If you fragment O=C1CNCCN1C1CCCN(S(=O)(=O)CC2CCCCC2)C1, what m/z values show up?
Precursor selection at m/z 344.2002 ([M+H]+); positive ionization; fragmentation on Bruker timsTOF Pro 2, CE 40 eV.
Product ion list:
>30% at m/z 84.0817 / 184.1453 / 244.1375 / 316.2060 / 344.2010.
5-30% at m/z 97.0772 / 97.1019 / 148.0433 / 154.1347 / 273.1640 / 287.1789.
